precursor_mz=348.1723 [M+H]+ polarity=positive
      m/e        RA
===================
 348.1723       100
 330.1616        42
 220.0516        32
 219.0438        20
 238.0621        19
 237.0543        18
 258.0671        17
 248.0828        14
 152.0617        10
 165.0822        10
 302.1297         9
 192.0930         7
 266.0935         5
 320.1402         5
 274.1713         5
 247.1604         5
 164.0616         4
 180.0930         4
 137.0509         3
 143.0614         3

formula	C18H22FN3O3
class	Quinolines and derivatives / Quinoline carboxylic acids
groups	carboxylic acid; aniline nitrogen; benzene ring; pyridine; aryl fluoride
smiles	CCn1cc(C(=O)O)c(=O)c2c(N)c(F)c(NC3CCCCC3)cc21
instrument	Orbitrap ID-X
collision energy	NCE 20/60 merged
